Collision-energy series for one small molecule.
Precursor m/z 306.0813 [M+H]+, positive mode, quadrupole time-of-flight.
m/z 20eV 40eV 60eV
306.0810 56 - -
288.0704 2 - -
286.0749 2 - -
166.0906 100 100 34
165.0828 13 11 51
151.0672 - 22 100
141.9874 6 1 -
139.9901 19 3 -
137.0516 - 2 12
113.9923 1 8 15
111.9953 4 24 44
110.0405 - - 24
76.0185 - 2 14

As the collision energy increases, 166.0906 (C9H11FN2+) gives way to 151.0672 (C8H8FN2+) as the dominant ion.
Which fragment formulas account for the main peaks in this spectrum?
166.0906 C9H11FN2+, 165.0828 C9H10FN2+, 151.0672 C8H8FN2+, 139.9901 C6H3ClNO+, 137.0516 C7H6FN2+, 111.9953 C5H3ClN+, 110.0405 C6H5FN+, 76.0185 C5H2N+
Formula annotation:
C15H13ClFN3O
Which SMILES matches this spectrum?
c12cc(F)ccc1N(C(=O)c1ccc(Cl)cn1)CCN2C
